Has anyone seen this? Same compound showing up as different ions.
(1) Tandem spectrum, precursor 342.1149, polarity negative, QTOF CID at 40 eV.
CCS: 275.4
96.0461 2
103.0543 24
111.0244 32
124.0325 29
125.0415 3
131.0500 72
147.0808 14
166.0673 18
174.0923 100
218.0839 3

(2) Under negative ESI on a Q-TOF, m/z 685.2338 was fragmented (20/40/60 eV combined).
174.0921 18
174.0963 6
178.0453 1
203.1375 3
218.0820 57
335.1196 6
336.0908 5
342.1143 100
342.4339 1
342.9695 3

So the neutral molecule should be 343.1222 from 342.1149 as [M-H]-, 343.1205 from 685.2338 as [2M-H]-.
Provide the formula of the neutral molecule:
C19H18FNO4
Give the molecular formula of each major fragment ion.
from the [2M-H]- precursor, 342.1143 C19H17FNO4-; 218.0820 C12H12NO3-; 174.0921 C11H12NO-
SMILES:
c12c(F)cccc1OCCN(C(=O)CCc1ccccc1C(=O)O)C2
Which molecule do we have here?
2-[3-(6-fluoro-2,3,4,5-tetrahydro-1,4-benzoxazepin-4-yl)-3-oxopropyl]benzoic acid
